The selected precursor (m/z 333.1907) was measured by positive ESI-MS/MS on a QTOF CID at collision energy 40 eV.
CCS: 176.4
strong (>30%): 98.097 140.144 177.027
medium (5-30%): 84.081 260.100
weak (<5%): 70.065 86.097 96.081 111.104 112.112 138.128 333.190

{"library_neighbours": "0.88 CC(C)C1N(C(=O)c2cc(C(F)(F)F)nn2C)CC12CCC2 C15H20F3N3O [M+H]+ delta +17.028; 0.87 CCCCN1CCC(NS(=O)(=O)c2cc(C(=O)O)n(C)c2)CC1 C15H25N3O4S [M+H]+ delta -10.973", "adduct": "[M+H]+", "formula": "C15H23F3N4O", "fragments": "260.100 C11H13F3N3O+; 177.027 C6H4F3N2O+; 140.144 C9H18N+; 138.128 C9H16N+; 98.097 C6H12N+; 96.081 C6H10N+; 84.081 C5H10N+; 70.065 C4H8N+", "smiles": "CCCCN1CCC(NC(=O)c2cn(C)nc2C(F)(F)F)CC1"}
